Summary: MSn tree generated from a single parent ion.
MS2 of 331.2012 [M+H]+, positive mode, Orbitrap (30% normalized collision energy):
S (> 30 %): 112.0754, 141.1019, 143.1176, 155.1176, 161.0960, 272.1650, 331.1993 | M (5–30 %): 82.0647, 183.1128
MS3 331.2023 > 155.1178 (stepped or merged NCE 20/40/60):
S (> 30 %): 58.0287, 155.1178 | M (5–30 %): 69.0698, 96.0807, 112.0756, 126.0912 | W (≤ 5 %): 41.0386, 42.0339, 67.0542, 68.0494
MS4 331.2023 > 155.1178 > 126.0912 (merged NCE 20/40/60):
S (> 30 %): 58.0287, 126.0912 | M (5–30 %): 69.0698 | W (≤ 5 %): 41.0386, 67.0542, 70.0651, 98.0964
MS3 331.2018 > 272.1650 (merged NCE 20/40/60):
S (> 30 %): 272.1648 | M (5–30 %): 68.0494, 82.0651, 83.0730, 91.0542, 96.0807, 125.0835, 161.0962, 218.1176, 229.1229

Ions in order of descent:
C19H27N2O3+ -(C11H12O2)-> C8H15N2O+ -(CH3N)-> C7H12NO+
C19H27N2O3+ -(C2H5NO)-> C17H22NO2+
Q: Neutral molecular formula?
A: C19H26N2O3
Q: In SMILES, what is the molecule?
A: CNC(=O)C1CCN(C(=O)COc2ccc3c(c2)CCCC3)CC1
